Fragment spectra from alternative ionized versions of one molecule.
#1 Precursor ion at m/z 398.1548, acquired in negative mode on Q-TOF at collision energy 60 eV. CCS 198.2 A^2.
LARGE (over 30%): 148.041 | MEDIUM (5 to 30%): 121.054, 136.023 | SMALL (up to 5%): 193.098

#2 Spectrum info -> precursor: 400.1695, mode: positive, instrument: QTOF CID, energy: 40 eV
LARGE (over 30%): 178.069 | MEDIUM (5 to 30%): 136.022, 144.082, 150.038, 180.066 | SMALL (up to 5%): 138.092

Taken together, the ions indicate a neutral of 399.1621 from 398.1548 as [M-H]-, 399.1622 from 400.1695 as [M+H]+.
Assigned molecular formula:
C21H25N3O3S
Fragment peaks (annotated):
from the [M-H]- precursor, 148.041 C8H6NO2-; 136.023 C7H6NS-; 121.054 C7H7NO-
Known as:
N-{[(2-methoxy-5-methylphenyl)carbamoyl]methyl}-2-(2,3,4,5-tetrahydro-1,5-benzothiazepin-5-yl)acetamide
Annotated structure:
COc1ccc(C)cc1NC(=O)CNC(=O)CN1CCCSc2ccccc21
